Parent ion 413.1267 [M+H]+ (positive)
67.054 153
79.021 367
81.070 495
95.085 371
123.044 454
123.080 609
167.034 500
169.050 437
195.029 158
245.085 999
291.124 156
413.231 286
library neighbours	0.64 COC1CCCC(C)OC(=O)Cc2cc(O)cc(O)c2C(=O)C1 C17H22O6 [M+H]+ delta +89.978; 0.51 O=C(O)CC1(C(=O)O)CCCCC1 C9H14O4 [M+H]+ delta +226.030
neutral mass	412.1192
candidate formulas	C19H24O8S (+0.6 ppm), C20H17FN4O5 (+2.7 ppm), C18H14F2N8O2 (-3.3 ppm); 102 CHNOPSFCl formulas within 5 ppm
formula	C19H24O8S
precursor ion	C19H25O8S+
fragments	291.124 C16H19O5+, 79.021 C2H7OS+
rdbe	8
np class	Polyketides > Macrolides
groups	carboxylic acid; lactone; ketone; phenol; alcohol; thioether; benzene ring
name	Sumalarin C
smiles	CC1CCCC(SCC(O)C(=O)O)CC(=O)c2c(O)cc(O)cc2CC(=O)O1
instrument	Orbitrap ID-X
collision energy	stepped or merged NCE 20/30/60
